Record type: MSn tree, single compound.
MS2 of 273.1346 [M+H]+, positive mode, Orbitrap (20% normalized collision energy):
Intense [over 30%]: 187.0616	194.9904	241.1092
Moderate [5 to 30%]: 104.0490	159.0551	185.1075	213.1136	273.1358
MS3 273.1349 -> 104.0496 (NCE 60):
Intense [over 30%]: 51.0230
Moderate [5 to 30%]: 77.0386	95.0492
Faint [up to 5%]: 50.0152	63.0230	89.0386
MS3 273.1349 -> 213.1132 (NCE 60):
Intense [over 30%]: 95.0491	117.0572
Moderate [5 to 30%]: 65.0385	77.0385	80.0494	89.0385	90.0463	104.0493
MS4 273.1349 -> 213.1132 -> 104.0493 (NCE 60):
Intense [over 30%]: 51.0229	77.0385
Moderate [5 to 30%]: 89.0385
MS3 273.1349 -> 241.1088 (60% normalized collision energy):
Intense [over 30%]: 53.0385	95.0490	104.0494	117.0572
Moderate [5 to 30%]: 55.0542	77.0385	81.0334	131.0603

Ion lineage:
C14H17N4O2+ -(C2H4O2)-> C12H13N4+
C14H17N4O2+ -(CH4O)-> C13H13N4O+
{"formula": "C14H16N4O2", "smiles": "COC(C(=O)Nc1cn(-c2ccccc2)nn1)C1CC1"}
